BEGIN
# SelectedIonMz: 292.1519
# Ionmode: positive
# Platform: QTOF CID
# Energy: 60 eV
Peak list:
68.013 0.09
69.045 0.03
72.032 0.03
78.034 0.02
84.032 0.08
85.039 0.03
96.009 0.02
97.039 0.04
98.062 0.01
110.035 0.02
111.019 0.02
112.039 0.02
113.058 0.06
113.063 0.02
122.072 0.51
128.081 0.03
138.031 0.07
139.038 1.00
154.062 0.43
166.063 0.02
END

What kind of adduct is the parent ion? [M+H]+
Possible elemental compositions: C12H17N7O2 (+0.9 ppm), C7H20F3N7S (-2.3 ppm), C17H19F2NO (+4.0 ppm); 20 CHNOPSFCl formulas within 10 ppm
Top-ranked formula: C12H17N7O2
Main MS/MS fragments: 154.062 C6H8N3O2+; 122.072 C6H8N3+; 68.013 C3H2NO+
Seeing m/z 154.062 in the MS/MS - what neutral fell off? C6H10N4
Compound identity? 3-(3-methoxy-1-methyl-1H-pyrazol-5-yl)-1-{5H,6H,7H,8H-[1,2,4]triazolo[1,5-a]pyridin-8-yl}urea
Structure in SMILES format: COc1cc(NC(=O)NC2CCCn3ncnc32)n(C)n1
